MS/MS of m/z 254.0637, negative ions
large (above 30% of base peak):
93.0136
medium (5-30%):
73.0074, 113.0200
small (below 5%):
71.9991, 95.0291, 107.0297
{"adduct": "[M-H]-", "formula": "C12H11F2NO3", "fragments": "113.0200 C6H3F2-, 93.0136 C6H2F-, 73.0074 C6H-, 71.9991 C6-", "smiles": "O=C(O)CN(C(=O)c1cc(F)ccc1F)C1CC1", "instrument": "Bruker timsTOF Pro 2", "collision_energy": "60 eV", "ccs": "154.2"}
